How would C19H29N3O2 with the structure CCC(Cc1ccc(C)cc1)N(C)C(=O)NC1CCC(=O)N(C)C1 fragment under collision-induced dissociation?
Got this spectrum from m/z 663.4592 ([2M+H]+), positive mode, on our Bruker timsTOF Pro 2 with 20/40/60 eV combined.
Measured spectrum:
(105.0699 307) | (186.1248 33) | (204.1378 455) | (332.2347 1000)
Collision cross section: 259.6
